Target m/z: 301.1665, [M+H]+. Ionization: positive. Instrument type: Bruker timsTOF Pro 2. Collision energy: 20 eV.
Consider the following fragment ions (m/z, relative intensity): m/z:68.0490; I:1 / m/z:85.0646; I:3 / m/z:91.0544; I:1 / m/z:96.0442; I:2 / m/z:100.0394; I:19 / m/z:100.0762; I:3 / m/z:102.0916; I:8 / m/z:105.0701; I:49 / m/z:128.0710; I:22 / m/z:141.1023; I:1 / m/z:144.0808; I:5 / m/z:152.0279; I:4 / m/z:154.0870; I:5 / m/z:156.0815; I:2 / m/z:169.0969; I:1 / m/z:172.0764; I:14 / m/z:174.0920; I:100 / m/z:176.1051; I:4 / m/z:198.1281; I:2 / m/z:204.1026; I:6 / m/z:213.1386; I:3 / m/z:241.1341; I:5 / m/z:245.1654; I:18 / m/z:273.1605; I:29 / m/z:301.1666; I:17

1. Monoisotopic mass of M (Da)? 300.1586
2. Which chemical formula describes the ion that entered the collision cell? C16H21N4O2+
3. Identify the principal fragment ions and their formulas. 128.0710 C6H10NO2+, 105.0701 C8H9+, 102.0916 C5H12NO+, 100.0762 C5H10NO+, 100.0394 C4H6NO2+
4. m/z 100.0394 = C4H6NO2+
5. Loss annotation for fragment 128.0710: C10H11N3
6. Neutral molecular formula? C16H20N4O2
7. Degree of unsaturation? 9
8. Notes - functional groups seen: amide; methoxy; benzene ring; pyrrolidine
9. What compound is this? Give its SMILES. COC1CCN(C(=O)c2cn(CCc3ccccc3)nn2)C1
